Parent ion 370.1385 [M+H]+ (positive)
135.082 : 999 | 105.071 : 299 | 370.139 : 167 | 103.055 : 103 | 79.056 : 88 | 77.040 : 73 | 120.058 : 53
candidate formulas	C11H20F5N3O5 (-2.9 ppm), C17H18F3N3O3 (+3.2 ppm), C14H23Cl2F2N5 (+3.7 ppm), C11H21ClFN7O4 (-4.2 ppm), C20H15N7O (-7.0 ppm); 93 CHNOPSFCl formulas within 10 ppm
formula	C17H18F3N3O3
smiles	COc1ccccc1CCN(C)C(=O)c1ccc(OCC(F)(F)F)nn1
name	N-[2-(2-methoxyphenyl)ethyl]-N-methyl-6-(2,2,2-trifluoroethoxy)pyridazine-3-carboxamide
instrument	Bruker timsTOF Pro 2
collision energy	stepped 20/40/60 eV
ccs	175.6
